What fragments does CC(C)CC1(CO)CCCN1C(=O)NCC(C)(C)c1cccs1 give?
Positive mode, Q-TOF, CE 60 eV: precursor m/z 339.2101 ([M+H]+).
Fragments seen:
97.0114/100
81.0702/81 "C6H9+"
140.1442/30 "C9H18N+"
79.0546/29 "C6H7+"
84.0811/24 "C5H10N+"
98.0972/17 "C6H12N+"
95.0860/16 "C7H11+"
139.0583/15 "C8H11S+"
